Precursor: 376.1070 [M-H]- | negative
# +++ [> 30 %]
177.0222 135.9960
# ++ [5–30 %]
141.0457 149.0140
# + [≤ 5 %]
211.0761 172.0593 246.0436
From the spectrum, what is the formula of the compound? C18H20ClN3O4
Interpreted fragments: 177.0222 C9H6ClN2-, 149.0140 C10HN2-, 141.0457 C9H5N2-
Canonical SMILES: O=C(O)CCN(C(=O)c1cc(-c2ccc(Cl)cc2)n[nH]1)C1CCOCC1
Instrument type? Bruker timsTOF Pro 2
Energy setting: 60 eV
Collision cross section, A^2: 193.9
